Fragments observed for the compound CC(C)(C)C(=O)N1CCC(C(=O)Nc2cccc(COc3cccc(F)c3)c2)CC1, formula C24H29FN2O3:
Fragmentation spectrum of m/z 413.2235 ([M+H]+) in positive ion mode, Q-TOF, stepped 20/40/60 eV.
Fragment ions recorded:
84.081  13 C5H10N+
112.076  39 C6H10NO+
196.134  19
268.114  11 C17H15FNO+
301.192  8
311.156  17 C19H20FN2O+
329.167  23 C19H22FN2O2+
413.225  100 C24H30FN2O3+
CCS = 197.7
